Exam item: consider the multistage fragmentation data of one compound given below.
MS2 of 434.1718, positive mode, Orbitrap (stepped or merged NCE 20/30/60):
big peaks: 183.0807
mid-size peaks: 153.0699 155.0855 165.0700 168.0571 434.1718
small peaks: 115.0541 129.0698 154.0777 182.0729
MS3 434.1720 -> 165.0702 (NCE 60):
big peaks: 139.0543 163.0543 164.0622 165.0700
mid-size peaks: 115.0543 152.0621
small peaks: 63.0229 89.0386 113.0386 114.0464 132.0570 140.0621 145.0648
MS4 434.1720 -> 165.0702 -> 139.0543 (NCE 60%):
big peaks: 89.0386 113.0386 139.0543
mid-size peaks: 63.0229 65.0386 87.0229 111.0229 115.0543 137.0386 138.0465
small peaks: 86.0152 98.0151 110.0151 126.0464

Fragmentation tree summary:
C24H24N3O5+ -(C11H15N3O5)-> C13H9+ -(C2H2)-> C11H7+
Ion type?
[M+H]+
What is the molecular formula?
C24H23N3O5
Structural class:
Diphenylethers
SMILES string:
O=C(Oc1ccc([N+](=O)[O-])cc1)N1CCN(Cc2cccc(Oc3ccccc3)c2)CC1
